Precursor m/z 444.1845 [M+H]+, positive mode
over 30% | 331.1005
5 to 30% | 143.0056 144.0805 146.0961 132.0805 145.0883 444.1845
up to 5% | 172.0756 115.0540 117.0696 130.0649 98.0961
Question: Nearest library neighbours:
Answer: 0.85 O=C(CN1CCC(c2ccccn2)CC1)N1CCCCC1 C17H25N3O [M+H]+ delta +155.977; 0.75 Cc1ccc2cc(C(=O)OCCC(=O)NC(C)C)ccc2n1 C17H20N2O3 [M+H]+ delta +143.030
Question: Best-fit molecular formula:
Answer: C24H27ClFN3O2
Question: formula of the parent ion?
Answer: C24H28ClFN3O2+
Question: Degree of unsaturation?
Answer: 12
Question: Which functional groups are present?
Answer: amide, tertiary amine, benzene ring, piperidine, aryl fluoride, aryl chloride
Question: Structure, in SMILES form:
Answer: O=C(CN1CCc2ccccc2C1C(=O)N1CCCCC1)NCc1ccc(F)cc1Cl
Question: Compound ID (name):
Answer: N-[(2-CHLORO-4-FLUOROPHENYL)METHYL]-2-[1-(PIPERIDINE-1-CARBONYL)-1,2,3,4-TETRAHYDROISOQUINOLIN-2-YL]ACETAMIDE
Question: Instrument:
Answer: Orbitrap ID-X
Question: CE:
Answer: stepped or merged NCE 20/30/60
